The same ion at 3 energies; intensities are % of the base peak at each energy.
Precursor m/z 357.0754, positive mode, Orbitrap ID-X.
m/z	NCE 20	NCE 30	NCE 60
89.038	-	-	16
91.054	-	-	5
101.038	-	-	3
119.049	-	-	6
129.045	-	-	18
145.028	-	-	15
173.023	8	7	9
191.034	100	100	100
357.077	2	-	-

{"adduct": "[M+H]+", "fragments": "145.028 C9H5O2+", "formula": "C22H12O5", "smiles": "O=C(c1cc2ccccc2oc1=O)c1coc2c1cc(O)c1ccccc12", "name": "3-[(5-hydroxynaphtho[1,2-b]furan-3-yl)carbonyl]-2H-chromen-2-one"}
